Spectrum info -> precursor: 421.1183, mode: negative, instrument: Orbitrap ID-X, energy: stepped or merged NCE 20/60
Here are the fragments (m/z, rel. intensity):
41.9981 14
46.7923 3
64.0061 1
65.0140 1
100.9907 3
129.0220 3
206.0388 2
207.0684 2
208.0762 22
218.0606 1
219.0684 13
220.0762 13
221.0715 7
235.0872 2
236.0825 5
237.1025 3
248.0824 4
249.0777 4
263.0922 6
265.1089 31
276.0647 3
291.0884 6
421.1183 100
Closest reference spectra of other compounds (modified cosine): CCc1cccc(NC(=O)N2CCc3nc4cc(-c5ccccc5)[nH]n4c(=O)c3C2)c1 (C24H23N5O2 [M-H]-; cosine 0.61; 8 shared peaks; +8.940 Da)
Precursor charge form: [M-H]-
Which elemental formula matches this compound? C21H19ClN6O2
Fragment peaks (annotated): 265.1089 C15H13N4O-, 219.0684 C13H7N4-, 41.9981 CNO-
Annotated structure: CCn1cc(Cl)c(C(=O)N2CCc3c(nc4cc(-c5ccccc5)[nH]n4c3=O)C2)n1
